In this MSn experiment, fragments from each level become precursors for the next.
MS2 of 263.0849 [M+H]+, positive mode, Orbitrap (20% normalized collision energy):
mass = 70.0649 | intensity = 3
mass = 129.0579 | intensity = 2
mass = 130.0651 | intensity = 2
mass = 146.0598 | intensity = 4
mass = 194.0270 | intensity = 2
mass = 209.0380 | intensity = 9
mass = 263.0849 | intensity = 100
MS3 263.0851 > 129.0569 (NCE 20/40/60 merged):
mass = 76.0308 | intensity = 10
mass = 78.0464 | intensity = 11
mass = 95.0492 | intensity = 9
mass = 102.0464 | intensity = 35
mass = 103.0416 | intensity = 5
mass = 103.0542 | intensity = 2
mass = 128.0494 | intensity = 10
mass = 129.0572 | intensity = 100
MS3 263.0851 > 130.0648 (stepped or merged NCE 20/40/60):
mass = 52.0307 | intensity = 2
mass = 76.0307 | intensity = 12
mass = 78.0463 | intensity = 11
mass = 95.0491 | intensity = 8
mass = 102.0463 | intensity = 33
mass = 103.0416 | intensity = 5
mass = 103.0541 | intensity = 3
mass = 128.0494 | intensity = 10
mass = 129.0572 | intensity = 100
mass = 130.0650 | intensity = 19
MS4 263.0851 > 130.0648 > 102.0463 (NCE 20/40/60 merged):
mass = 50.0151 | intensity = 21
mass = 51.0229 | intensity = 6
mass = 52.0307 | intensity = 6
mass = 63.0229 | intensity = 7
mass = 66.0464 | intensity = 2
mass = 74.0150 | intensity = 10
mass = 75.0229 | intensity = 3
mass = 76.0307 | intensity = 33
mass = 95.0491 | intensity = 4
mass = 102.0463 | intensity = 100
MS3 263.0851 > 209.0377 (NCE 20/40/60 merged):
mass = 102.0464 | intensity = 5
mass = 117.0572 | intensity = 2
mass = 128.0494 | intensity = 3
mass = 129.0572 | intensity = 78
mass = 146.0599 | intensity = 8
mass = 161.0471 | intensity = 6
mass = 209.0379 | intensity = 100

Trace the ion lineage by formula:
C13H15N2O2S+ -(C4H8NO2S)-> C9H7N+
C13H15N2O2S+ -(C4H7NO2S)-> C9H8N+ -(CH2N)-> C8H6+
C13H15N2O2S+ -(C4H6)-> C9H9N2O2S+
Q: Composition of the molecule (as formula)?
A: C13H14N2O2S
Q: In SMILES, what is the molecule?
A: O=S(=O)(NCC1CC1)c1ccc2ncccc2c1
